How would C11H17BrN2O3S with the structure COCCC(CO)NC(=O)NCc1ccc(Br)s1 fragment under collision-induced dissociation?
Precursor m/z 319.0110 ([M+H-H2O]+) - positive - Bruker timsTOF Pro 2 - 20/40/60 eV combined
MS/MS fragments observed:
(68.979 6) (96.002 15)[C5H4S+] (100.037 6) (128.068 3) (147.056 3) (174.922 100)[C5H4BrS+] (177.918 6) (239.085 10)[C11H15N2O2S+] (240.093 4)[C11H16N2O2S+] (319.012 12)[C11H16BrN2O2S+]
CCS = 160.1
